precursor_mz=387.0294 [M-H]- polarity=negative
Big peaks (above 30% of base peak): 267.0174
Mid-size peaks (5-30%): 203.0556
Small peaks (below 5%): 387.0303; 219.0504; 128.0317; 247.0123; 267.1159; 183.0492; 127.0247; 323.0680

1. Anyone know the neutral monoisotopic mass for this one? 388.0363
2. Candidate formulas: C15H14F2N2O4S2 (+1.0 ppm), C10H15ClF5N2O4P (-2.9 ppm), C14H8N6O8 (-9.5 ppm); 228 CHNOPSFCl formulas within 10 ppm
3. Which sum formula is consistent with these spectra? C15H14F2N2O4S2
4. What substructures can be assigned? aniline nitrogen; sulfonamide; benzene ring; aryl fluoride
5. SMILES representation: c1cc(S(=O)(=O)NC2CC2)ccc1S(=O)(=O)Nc1c(F)cccc1F
6. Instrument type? Bruker timsTOF Pro 2
7. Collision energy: 40 eV
8. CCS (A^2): 180.7
